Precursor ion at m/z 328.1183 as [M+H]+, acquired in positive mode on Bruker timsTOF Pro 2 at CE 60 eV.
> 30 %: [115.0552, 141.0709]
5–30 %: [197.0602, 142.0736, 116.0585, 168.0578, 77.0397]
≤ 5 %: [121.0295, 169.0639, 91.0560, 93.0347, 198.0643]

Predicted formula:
C18H17NO5
Structure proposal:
O=C(O)C1COCCN1C(=O)c1ccc(Oc2ccccc2)cc1
